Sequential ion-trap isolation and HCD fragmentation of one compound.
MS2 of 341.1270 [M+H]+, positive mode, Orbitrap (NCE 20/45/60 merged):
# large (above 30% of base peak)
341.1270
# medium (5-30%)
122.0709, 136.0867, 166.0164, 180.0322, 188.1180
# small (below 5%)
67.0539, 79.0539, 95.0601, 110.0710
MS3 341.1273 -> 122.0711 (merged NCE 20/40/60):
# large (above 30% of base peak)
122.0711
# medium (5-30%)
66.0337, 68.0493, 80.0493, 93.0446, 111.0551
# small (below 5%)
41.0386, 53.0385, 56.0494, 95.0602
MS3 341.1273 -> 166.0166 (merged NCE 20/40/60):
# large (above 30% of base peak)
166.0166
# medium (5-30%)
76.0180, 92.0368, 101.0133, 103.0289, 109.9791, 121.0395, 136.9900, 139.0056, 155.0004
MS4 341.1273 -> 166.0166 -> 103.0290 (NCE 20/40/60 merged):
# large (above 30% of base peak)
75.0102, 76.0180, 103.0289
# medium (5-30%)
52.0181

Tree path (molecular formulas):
C17H18ClN6+ -(C11H10ClN3)-> C6H8N3+
C17H18ClN6+ -(C10H13N3)-> C7H5ClN3+ -(CH2ClN)-> C6H3N2+
- What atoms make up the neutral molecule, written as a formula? C17H17ClN6
- Predicted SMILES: Cc1ccnc(N2CC3CN(c4ncc(C#N)cc4Cl)CC3C2)n1
